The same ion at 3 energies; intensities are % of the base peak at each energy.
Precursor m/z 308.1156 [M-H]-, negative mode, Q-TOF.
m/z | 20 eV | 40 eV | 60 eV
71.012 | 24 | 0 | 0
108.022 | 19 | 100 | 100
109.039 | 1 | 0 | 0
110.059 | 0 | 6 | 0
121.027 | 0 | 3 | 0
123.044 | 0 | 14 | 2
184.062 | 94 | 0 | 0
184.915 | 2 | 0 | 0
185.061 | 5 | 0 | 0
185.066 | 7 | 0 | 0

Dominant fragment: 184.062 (C8H10NO4-) at low energy, 108.022 (C6H4O2-) at high energy.
Which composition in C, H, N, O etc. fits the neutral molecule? C15H19NO6
Identify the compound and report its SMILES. COc1ccccc1OCCC(=O)N1CCOCC1C(=O)O
